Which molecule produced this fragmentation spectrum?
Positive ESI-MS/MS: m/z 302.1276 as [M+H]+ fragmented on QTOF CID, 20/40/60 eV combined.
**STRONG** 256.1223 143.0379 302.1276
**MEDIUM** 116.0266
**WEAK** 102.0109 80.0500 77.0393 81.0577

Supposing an [M+H]+ ion, M works out to 302.1276 - 1.0073 = 301.1203 Da.
formula_candidates=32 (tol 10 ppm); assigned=C13H20ClN3O3; error=+3.3 ppm; rdbe=5
Peak-by-peak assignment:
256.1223 C12H19ClN3O+, loss of formic acid (or H2O + CO) (CH2O2)
143.0379 C6H8ClN2+, loss of C7H13NO3
80.0500 C5H6N+, loss of C8H15ClN2O3
Putative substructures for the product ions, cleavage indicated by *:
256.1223 *C(CC(C)C)NC(=O)Cn1nc(C)c(Cl)c1C
143.0379 *Cn1nc(C)c(Cl)c1C
The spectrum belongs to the C13H20ClN3O3 compound Cc1nn(CC(=O)NC(CC(C)C)C(=O)O)c(C)c1Cl.
